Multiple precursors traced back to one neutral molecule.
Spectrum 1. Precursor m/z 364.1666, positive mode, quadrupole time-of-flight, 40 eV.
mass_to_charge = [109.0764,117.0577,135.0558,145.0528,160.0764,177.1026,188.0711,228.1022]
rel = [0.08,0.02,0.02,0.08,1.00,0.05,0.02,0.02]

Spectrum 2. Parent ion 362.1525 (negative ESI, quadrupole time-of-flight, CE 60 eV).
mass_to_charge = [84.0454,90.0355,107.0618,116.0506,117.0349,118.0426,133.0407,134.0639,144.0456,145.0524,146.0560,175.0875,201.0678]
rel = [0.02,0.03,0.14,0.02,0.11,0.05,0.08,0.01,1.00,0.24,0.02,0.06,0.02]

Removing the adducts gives 363.1593 from 364.1666 as [M+H]+; 363.1598 from 362.1525 as [M-H]-.
- Identify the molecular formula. C21H21N3O3
- Major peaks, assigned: from the [M-H]- precursor, 175.0875 C10H11N2O-, 144.0456 C9H6NO-, 133.0407 C7H5N2O-, 117.0349 C8H5O-, 107.0618 C6H7N2-
- Which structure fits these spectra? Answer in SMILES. COc1ccc2[nH]cc(CC(=O)Nc3cccc(NC(=O)C4CC4)c3)c2c1
